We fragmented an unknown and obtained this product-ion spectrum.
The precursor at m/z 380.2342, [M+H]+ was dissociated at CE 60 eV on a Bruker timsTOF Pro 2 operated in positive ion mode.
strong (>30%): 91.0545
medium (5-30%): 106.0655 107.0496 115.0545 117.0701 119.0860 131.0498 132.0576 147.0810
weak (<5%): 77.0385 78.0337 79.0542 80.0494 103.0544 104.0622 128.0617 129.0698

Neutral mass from [M+H]+: 380.2342 - 1.0073 = 379.2269 Da.
Taking C23H29N3O2 from the 35 candidates at 10 ppm (+2.5 ppm error, RDBE 11).
Interpretation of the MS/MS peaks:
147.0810 C10H11O+, loss of C13H19N3O
131.0498 C9H7O+, loss of C14H23N3O
119.0860 C9H11+, loss of C14H19N3O2
117.0701 C9H9+, loss of C14H21N3O2
115.0545 C9H7+, loss of C14H23N3O2
107.0496 C7H7O+, loss of C16H23N3O
106.0655 C7H8N+, loss of C16H22N2O2
91.0545 C7H7+, loss of C16H23N3O2
77.0385 C6H5+, loss of C17H25N3O2; phenyl
Hence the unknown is COc1ccccc1C1(C(=O)NC2CCN(C(C)c3ccncc3)CC2)CC1, corresponding to C23H29N3O2.
